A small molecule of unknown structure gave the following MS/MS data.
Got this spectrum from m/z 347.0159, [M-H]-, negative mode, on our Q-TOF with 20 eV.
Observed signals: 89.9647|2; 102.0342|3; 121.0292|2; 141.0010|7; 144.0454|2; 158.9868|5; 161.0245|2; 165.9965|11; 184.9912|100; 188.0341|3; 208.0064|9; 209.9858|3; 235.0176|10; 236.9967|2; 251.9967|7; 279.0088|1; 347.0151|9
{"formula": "C12H10F2N2O6S", "smiles": "Cc1onc(OC(F)F)c1NS(=O)(=O)c1cccc(C(=O)O)c1"}
